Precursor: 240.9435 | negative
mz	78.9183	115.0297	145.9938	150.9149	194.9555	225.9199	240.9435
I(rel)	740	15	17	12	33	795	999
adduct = [M-H]-
neutral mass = 241.9513
formula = C8H7BrN2S
fragments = 225.9199 C7H3BrN2S-, 194.9555 C7H4BrN2-, 78.9183 Br-
smiles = CSc1nc2ccc(Br)cc2[nH]1
name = 6-bromo-2-methylsulfanyl-1H-benzimidazole
instrument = Orbitrap ID-X
collision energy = merged NCE 20/45/60
